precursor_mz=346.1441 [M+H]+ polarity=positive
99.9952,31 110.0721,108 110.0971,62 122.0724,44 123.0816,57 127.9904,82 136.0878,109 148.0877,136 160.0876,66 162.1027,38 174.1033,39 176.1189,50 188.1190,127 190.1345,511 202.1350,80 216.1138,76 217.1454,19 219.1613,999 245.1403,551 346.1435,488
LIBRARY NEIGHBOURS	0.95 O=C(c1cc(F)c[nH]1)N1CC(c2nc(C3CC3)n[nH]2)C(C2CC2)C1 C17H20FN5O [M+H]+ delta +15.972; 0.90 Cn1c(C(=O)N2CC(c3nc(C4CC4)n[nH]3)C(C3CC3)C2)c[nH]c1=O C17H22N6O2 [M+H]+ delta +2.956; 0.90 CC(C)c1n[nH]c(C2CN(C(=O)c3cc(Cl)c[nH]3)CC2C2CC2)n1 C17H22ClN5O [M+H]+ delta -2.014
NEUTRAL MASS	345.1356
CANDIDATE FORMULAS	C15H19N7OS (-1.0 ppm), C12H28NO6PS (-1.9 ppm), C10H22F2N5O4P (-2.7 ppm), C17H20ClN5O (+3.4 ppm), C13H26F2NO3PS (+8.4 ppm); 64 CHNOPSFCl formulas within 10 ppm
FORMULA	C17H20ClN5O
FRAGMENTS	245.1403 C13H17N4O+, 219.1613 C12H19N4+, 190.1345 C11H16N3+, 188.1190 C11H14N3+, 148.0877 C8H10N3+, 136.0878 C7H10N3+, 127.9904 C5H3ClNO+, 110.0721 C5H8N3+
SMILES	O=C(c1cc(Cl)c[nH]1)N1CC(c2nc(C3CC3)n[nH]2)C(C2CC2)C1
INSTRUMENT	Bruker timsTOF Pro 2
COLLISION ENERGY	20/40/60 eV combined
CCS	184.9
